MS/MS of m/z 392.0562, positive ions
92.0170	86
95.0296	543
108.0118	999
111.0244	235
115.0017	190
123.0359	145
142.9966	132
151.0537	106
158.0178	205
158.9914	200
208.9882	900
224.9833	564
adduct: [M+H]+
formula: C11H16F3N3O5S2
fragments: 224.9833 C7H4F3O3S+, 151.0537 C4H11N2O2S+, 108.0118 C2H6NO2S+, 92.0170 C2H6NOS+
smiles: CN(C)S(=O)(=O)NCCNS(=O)(=O)c1ccccc1OC(F)(F)F
name: dimethyl({2-[2-(trifluoromethoxy)benzenesulfonamido]ethyl}sulfamoyl)amine
instrument: Bruker timsTOF Pro 2
collision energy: 40 eV
ccs: 172.9
